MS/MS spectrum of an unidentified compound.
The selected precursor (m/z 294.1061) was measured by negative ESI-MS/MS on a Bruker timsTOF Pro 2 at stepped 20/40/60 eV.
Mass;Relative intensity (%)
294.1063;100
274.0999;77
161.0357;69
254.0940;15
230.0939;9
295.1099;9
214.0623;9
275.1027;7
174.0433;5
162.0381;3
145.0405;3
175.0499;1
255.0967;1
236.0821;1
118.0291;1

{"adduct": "[M-H]-", "neutral_mass": "295.1132", "precursor_ion": "C14H14F2N3O2-", "fragments": "274.0999 C14H13FN3O2-; 254.0940 C14H12N3O2-; 230.0939 C12H12N3O2-; 214.0623 C11H8N3O2-", "neutral_losses": "FH (hydrogen fluoride) to 274.0999", "formula": "C14H15F2N3O2", "rdbe": "8", "groups": "alcohol, aniline nitrogen, benzene ring, pyrimidine", "smiles": "O=c1c2ccccc2nc(NC2CC(F)(F)C2)n1CCO", "name": "2-[(3,3-difluorocyclobutyl)amino]-3-(2-hydroxyethyl)-3,4-dihydroquinazolin-4-one"}
